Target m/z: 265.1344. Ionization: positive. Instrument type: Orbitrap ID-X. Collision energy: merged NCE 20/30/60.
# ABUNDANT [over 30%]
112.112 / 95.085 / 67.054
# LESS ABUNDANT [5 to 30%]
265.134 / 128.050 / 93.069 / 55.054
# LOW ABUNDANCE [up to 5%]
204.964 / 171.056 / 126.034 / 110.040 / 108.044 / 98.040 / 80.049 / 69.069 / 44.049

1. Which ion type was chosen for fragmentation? [M+H]+
2. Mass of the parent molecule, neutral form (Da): 264.1274
3. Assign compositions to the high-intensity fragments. 112.112 C7H14N+, 95.085 C7H11+, 93.069 C7H9+, 67.054 C5H7+, 55.054 C4H7+
4. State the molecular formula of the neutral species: C14H17FN2O2
5. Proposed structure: OC1(CNc2nc3c(F)cccc3o2)CCCCC1
